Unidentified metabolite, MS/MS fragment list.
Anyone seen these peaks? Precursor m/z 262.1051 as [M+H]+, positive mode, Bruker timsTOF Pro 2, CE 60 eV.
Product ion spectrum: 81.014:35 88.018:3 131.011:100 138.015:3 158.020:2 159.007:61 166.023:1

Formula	C12H14F3NO2
Smiles	CCC(C)(CO)NC(=O)c1cc(F)c(F)cc1F
